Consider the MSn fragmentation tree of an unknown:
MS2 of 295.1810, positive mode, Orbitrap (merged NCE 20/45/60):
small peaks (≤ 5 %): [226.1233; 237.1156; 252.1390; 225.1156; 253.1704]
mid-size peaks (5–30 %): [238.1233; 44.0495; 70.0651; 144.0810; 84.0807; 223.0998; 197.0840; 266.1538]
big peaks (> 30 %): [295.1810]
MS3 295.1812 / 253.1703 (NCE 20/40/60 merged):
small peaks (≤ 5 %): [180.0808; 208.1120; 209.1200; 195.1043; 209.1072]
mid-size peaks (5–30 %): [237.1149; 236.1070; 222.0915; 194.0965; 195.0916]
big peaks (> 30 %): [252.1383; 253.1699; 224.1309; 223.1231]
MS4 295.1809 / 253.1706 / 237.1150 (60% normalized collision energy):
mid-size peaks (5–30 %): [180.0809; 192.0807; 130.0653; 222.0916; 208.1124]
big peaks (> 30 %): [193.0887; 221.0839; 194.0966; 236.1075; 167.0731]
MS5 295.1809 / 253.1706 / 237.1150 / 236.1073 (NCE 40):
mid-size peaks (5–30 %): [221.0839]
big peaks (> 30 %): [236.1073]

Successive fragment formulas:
C19H23N2O+, minus C2H2O gives C17H21N2+
Question: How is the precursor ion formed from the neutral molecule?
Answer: [M+H]+
Question: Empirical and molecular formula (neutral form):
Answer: C19H22N2O
Question: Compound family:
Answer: Eburnan-type alkaloids
Question: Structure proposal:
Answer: CCC12CCCN3CCc4c(n(c5ccccc45)C(=O)C1)C32
Question: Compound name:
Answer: eburnamonine
